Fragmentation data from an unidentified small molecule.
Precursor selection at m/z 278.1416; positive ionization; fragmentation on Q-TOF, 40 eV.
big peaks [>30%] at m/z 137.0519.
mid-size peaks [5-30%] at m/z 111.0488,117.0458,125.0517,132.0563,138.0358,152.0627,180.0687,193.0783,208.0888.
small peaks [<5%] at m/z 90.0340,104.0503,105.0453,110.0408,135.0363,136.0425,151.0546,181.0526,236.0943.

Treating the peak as [M+H]+ leaves a neutral of 278.1416 - 1.0073 = 277.1343 Da.
Tolerance 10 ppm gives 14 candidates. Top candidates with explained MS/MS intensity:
C13H16FN5O +1.6 ppm, 88%
C12H23NO4S -1.6 ppm, 57%
C8H19N7O2S +8.0 ppm, 60%
Fragment-based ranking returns C13H16FN5O; error = +1.6 ppm, RDBE = 8.
Reading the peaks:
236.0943 C10H11FN5O+, loss of propene (C3H6)
180.0687 C7H7FN5+, loss of C6H10O
138.0358 C7H5FNO+, loss of C6H12N4
111.0488 C6H6FN+, loss of C7H11N4O
Structural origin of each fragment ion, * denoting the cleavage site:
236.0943 *n1nnnc1-c1ccc(NC(=O)CC)cc1F
180.0687 *Nc1ccc(-c2nnnn2*)c(F)c1
138.0358 *C(=O)Nc1ccc(*)c(F)c1
111.0488 *Nc1ccc(*)c(F)c1
Verdict: CCC(=O)Nc1ccc(-c2nnnn2C(C)C)c(F)c1 (formula C13H16FN5O).
